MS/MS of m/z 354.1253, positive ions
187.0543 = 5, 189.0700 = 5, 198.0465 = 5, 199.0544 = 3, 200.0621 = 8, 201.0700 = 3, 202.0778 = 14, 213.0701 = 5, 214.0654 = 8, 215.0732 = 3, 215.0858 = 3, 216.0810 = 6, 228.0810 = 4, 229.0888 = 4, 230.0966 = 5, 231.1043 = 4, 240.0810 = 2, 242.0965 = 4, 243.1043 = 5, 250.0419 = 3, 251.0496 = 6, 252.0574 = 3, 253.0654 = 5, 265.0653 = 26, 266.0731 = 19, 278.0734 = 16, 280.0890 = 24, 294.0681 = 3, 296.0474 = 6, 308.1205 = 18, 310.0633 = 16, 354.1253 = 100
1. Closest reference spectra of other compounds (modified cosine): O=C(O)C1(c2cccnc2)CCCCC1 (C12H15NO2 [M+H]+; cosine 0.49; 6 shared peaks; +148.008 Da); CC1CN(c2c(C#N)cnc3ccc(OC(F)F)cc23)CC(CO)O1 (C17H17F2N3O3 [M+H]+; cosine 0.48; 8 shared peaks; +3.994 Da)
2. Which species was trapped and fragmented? [M+H]+
3. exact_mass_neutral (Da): 353.1183
4. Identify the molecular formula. C21H20ClNO2
5. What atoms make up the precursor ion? C21H21ClNO2+
6. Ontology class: Quinolines and derivatives / Phenylquinolines
7. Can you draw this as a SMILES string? c1(-c2ccccc2)c(C(CCC)C(=O)O)c(C)nc2ccc(Cl)cc12
8. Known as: HIV-1 integrase inhibitor 2
9. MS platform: Orbitrap ID-X, MSn scans merged into one pseudo-MS2
10. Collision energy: merged NCE 15/20/40/60
